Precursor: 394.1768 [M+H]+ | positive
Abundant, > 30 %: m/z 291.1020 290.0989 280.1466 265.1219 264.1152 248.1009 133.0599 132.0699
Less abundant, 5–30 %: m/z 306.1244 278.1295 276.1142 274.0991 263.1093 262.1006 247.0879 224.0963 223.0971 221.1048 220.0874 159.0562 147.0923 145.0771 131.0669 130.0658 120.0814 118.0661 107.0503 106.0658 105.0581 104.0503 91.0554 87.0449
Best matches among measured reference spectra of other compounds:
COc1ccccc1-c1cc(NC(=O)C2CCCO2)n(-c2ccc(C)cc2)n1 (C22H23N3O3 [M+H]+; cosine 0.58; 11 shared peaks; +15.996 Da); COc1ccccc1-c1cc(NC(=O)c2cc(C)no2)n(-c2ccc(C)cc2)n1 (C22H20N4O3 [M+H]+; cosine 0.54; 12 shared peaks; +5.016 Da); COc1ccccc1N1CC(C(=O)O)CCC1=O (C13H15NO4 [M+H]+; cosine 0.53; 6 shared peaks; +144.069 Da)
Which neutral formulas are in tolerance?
C22H23N3O4 (+1.7 ppm), C10H29FN7O4PS (-7.2 ppm), C15H30ClF2NO6 (-8.8 ppm); 101 CHNOPSFCl formulas within 10 ppm
Identify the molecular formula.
C22H23N3O4
Assigned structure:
c1(-c2ccccc2OC)cc(NC(=O)C2COCCO2)n(-c2ccc(C)cc2)n1
Instrument:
Bruker timsTOF Pro 2
Energy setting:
60 eV
CCS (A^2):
198.5
